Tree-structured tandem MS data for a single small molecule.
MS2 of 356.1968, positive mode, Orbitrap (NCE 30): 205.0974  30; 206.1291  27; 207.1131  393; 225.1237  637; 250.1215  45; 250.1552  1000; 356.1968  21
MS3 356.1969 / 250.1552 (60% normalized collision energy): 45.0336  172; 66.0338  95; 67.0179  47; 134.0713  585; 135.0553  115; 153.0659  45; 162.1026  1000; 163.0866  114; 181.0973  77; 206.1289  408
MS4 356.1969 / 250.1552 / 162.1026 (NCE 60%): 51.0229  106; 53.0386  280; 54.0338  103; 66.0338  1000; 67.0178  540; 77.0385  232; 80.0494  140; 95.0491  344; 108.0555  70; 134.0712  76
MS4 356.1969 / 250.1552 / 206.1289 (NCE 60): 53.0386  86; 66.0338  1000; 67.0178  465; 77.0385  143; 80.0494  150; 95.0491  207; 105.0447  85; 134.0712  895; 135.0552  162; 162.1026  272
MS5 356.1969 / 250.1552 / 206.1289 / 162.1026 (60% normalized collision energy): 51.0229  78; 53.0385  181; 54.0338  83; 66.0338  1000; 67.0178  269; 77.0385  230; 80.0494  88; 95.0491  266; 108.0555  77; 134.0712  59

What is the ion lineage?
C20H26N3O3+, minus C7H6O gives C13H20N3O2+, minus C4H8O2 gives C9H12N3+
C20H26N3O3+, minus C7H6O gives C13H20N3O2+, minus C2H4O gives C11H16N3O+, minus C2H4O gives C9H12N3+
1. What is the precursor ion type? [M+H]+
2. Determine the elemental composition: C20H25N3O3
3. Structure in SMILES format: CCn1nc(C(=O)N2CCOc3ccccc3C2)c2c1C(C)OC(C)C2
